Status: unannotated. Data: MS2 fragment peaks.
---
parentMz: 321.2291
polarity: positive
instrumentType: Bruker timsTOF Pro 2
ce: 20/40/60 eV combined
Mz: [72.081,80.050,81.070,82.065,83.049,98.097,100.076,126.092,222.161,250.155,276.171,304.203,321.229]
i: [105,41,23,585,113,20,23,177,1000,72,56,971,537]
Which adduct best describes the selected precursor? [M+H]+
Write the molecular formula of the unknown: C17H28N4O2
SMILES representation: CC(C)(CN)C(=O)N1CCC(Cc2nc(C3CCC3)no2)CC1
